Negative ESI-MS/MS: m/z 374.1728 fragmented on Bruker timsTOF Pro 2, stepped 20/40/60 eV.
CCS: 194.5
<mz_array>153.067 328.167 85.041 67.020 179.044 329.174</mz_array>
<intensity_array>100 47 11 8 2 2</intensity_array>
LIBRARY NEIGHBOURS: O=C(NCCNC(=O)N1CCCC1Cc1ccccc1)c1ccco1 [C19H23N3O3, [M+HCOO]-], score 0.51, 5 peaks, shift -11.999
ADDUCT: [M+HCOO]-
NEUTRAL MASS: 329.1739
FORMULA: C18H23N3O3
FRAGMENTS: 328.167 C18H22N3O3-; 153.067 C7H9N2O2-; 85.041 C3H5N2O-
NEUTRAL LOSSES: CH2O2 (formic acid from the adduct) to 328.167
RDBE: 9
SMILES: CC(CCc1ccccc1)NC(=O)NCCNC(=O)c1ccco1
